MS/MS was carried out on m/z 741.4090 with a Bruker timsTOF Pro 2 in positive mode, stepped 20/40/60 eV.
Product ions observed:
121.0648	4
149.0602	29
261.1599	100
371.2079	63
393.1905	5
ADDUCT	[2M+H]+
FORMULA	C20H26N4O3
FRAGMENTS	371.2079 C20H27N4O3+, 261.1599 C15H21N2O2+, 149.0602 C9H9O2+, 121.0648 C8H9O+
SMILES	CCOc1ccccc1C(=O)N1CCN(C(C)c2nc(C3CC3)no2)CC1
